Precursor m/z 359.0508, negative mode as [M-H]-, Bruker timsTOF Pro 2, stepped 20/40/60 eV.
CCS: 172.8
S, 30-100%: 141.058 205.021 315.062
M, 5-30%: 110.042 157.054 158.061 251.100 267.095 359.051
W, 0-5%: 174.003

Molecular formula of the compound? C17H13FN2O4S. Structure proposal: O=S(=O)(Nc1ccc(F)c(C(=O)O)c1)c1cccc2cc(C)cnc12.
